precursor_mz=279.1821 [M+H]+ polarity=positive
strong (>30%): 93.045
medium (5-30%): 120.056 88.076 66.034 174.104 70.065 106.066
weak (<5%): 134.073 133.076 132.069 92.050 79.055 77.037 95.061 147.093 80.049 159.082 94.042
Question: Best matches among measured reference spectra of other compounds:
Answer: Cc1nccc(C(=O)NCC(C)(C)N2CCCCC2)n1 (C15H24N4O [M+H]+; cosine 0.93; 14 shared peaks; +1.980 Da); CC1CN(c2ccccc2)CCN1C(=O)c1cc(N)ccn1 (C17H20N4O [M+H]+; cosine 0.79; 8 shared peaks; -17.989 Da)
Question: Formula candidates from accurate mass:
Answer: C14H22N4O2 (+2.0 ppm), C12H27N2O3P (-4.0 ppm), C9H23ClN8 (+5.0 ppm), C13H26O6 (+6.8 ppm); 7 CHNOPSFCl formulas within 10 ppm
Question: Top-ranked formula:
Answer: C14H22N4O2
Question: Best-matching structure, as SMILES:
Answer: Cc1nccc(C(=O)NCC(C)(C)N2CCOCC2)n1
Question: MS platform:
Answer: Bruker timsTOF Pro 2
Question: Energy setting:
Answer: 60 eV
Question: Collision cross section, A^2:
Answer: 166.2
